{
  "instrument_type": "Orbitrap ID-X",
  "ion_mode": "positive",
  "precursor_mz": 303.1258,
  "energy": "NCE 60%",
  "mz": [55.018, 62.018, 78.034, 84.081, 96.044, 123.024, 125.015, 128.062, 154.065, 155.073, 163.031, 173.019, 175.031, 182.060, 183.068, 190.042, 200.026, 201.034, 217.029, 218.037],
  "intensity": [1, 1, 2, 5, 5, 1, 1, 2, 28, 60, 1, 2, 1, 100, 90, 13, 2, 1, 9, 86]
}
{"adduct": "[M+H]+", "neutral_losses": "C5H11N (piperidine) to 218.037", "formula": "C17H19ClN2O", "smiles": "Clc1ccccc1Oc1ncccc1CN1CCCCC1"}
